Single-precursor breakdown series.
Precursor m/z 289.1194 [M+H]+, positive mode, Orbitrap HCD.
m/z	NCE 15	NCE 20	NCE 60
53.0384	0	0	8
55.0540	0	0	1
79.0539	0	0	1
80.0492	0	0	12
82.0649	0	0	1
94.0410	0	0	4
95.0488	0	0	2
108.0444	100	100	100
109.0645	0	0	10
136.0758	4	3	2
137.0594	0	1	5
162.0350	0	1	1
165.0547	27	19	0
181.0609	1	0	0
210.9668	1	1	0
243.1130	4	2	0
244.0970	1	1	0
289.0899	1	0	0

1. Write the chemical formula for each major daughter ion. 165.0547 C9H9O3+; 108.0444 C6H6NO+; 80.0492 C5H6N+
2. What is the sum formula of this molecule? C15H16N2O4
3. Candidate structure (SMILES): COc1ccc(C(NC(=O)c2c[nH]cc2C)C(=O)O)cc1
